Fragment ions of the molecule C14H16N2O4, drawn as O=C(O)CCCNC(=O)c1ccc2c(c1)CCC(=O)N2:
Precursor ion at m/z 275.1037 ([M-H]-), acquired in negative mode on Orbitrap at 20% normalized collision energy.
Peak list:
275.1037	100
257.0931	5
231.1135	12
189.0664	10
146.0607	7
